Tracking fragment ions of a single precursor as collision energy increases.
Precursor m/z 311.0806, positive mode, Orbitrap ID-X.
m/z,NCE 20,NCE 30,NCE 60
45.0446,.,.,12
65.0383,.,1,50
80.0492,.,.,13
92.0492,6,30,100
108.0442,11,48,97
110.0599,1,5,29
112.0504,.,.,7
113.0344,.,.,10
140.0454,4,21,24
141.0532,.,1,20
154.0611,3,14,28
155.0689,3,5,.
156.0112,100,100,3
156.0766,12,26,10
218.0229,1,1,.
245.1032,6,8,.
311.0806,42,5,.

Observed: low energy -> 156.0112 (C6H6NO2S+) base peak; high energy -> 92.0492 (C6H6N+) base peak.
How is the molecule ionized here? [M+H]+
Peak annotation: 156.0766 C6H10N3O2+, 156.0112 C6H6NO2S+, 154.0611 C6H8N3O2+, 141.0532 C5H7N3O2+, 140.0454 C5H6N3O2+, 92.0492 C6H6N+
Formula: C12H14N4O4S
Class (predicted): Benzene and substituted derivatives / Benzenesulfonamides
Putative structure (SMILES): COc1ncnc(NS(=O)(=O)c2ccc(N)cc2)c1OC
Identify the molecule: Sulfadoxine
